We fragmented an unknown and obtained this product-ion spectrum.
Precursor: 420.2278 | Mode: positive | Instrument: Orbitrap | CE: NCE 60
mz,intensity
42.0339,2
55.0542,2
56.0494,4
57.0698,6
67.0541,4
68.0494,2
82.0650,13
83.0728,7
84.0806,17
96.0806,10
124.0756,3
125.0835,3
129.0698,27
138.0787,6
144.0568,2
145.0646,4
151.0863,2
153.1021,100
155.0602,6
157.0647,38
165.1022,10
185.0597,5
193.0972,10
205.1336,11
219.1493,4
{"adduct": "[M+H]+", "precursor_ion": "C25H30N3O3+", "diagnostic_ions": "84.0806 = tetrahydropyridinium (piperidine type); 57.0698 = butyl cation", "formula": "C25H29N3O3", "smiles": "O(CC(=O)N1CCC(n2nc(C(C)(C)C)ccc2=O)CC1)c1ccc2ccccc2c1"}
